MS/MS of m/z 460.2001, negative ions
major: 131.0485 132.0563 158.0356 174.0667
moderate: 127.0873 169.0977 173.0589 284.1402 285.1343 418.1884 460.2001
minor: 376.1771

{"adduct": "[M-H]-", "candidate_formulas": "C24H35Cl2F2NO (+2.2 ppm), C25H27N5O4 (+2.3 ppm), C21H33ClFN3O5 (-4.1 ppm); 78 CHNOPSFCl formulas within 5 ppm", "formula": "C25H27N5O4", "rdbe": "15", "class": "Azoles / Oxadiazoles", "smiles": "c1(C2CCCN(C(=O)Cc3ccc(NC(C)=O)cc3)C2)nc(-c2ccc(NC(C)=O)cc2)no1", "name": "N-[4-(5-{1-[2-(4-ACETAMIDOPHENYL)ACETYL]PIPERIDIN-3-YL}-1,2,4-OXADIAZOL-3-YL)PHENYL]ACETAMIDE", "instrument": "Orbitrap ID-X", "collision_energy": "merged NCE 20/30/60"}
